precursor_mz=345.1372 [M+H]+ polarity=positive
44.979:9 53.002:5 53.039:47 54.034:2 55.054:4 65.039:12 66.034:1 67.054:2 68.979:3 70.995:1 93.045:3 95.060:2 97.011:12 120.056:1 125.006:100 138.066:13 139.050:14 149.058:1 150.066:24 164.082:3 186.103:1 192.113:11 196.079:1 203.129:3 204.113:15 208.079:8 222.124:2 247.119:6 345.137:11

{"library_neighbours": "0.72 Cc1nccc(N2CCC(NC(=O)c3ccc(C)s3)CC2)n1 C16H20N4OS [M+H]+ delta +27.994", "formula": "C17H20N4O2S", "rdbe": "10", "smiles": "Cc1ccc(C(=O)NC(C)C2CN(C(=O)c3ccc(C)s3)C2)nn1", "instrument": "Orbitrap ID-X, MSn scans merged into one pseudo-MS2", "collision_energy": "stepped or merged NCE 20/30/40/60"}
